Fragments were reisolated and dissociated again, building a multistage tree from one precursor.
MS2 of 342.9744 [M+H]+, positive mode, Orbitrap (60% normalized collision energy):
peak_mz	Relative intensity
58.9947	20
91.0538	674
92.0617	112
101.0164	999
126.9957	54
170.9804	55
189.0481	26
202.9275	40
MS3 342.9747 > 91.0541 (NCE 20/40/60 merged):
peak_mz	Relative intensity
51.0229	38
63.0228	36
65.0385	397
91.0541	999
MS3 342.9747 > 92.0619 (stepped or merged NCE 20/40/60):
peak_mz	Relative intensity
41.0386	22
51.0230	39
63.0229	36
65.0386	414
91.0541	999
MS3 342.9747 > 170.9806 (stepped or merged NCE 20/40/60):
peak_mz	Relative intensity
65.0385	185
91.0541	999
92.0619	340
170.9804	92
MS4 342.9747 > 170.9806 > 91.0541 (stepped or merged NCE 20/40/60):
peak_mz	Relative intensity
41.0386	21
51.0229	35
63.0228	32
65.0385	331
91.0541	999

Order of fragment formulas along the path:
C12H12BrN2O3S+ -(C5H5BrN2O3S)-> C7H7+
C12H12BrN2O3S+ -(C5H4BrN2O3S)-> C7H8+
C12H12BrN2O3S+ -(C5H4N2O3S)-> C7H8Br+ -(BrH)-> C7H7+
Q: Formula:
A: C12H11BrN2O3S
Q: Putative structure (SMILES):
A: C(=O)(Nc1nccs1)C1C2CC3C(OC(=O)C31)C2Br
